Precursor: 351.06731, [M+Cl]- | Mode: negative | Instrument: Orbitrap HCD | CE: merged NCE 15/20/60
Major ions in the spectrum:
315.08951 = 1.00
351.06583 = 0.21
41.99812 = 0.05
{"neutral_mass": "316.0979", "candidate_formulas": "C17H17ClN2O2 (+0.2 ppm), C12H22F2O3S2 (+0.2 ppm), C15H16N4O2S (-4.7 ppm); 27 CHNOPSFCl formulas within 5 ppm", "formula": "C17H17ClN2O2", "neutral_losses": "ClH (hydrogen chloride) to 315.08951", "smiles": "CC(NC(=O)CNC(=O)c1cccc(Cl)c1)c1ccccc1"}
